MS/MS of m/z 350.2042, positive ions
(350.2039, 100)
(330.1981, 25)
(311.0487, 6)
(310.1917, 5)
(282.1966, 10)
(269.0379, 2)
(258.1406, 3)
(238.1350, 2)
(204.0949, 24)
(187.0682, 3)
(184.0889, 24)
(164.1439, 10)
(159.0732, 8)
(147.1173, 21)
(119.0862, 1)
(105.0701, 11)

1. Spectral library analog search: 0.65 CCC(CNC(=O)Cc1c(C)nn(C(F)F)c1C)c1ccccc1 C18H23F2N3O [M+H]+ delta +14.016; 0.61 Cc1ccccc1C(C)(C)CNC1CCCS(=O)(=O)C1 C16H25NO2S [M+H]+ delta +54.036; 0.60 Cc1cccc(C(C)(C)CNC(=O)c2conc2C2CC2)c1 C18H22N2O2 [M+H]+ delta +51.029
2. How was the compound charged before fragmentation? [M+H]+
3. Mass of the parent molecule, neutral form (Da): 349.1966
4. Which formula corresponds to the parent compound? C19H25F2N3O
5. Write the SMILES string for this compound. Cc1cccc(C(C)(C)CNC(=O)Cc2c(C)nn(C(F)F)c2C)c1
6. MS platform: Bruker timsTOF Pro 2
7. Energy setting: 20 eV
8. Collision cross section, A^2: 181.7
